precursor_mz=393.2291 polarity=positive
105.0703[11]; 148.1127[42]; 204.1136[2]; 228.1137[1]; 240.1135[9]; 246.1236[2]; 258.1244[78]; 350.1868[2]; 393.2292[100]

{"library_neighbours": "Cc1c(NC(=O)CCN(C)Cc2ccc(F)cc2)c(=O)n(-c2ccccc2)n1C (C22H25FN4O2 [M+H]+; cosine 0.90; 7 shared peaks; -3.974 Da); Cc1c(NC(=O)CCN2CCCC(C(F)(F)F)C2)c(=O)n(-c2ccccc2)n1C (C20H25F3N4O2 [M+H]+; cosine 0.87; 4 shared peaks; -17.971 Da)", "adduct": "[M+H]+", "candidate_formulas": "C20H29FN4O3 (-1.4 ppm), C23H28N4O2 (+1.5 ppm), C16H25FN10O (+5.5 ppm), C12H28N10O5 (-6.6 ppm), C15H29FN6O5 (+8.9 ppm); 55 CHNOPSFCl formulas within 10 ppm", "formula": "C23H28N4O2", "smiles": "Cc1ccc(CN(C)CCC(=O)Nc2c(C)n(C)n(-c3ccccc3)c2=O)cc1", "instrument": "Bruker timsTOF Pro 2", "collision_energy": "20 eV", "ccs": "194.7"}
